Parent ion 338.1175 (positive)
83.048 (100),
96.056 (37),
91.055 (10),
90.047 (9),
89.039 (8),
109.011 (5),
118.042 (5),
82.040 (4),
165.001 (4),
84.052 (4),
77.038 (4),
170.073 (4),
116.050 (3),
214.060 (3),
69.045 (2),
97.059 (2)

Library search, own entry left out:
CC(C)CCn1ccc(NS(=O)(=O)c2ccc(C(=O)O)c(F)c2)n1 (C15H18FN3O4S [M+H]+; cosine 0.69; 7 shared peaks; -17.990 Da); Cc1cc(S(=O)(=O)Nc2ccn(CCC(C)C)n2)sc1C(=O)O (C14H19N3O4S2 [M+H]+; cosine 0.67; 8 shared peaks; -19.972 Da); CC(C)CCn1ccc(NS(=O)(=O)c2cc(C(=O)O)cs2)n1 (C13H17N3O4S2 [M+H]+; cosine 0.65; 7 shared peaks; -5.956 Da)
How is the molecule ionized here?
[M+H]+
Formula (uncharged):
C15H19N3O4S
Groups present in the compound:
ester; methoxy; sulfonamide; benzene ring; pyrazole
Assigned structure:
CCCn1nccc1NS(=O)(=O)c1cccc(C(=O)OC)c1C
Which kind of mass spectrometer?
Bruker timsTOF Pro 2
Energy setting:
60 eV
Collision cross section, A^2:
177.9
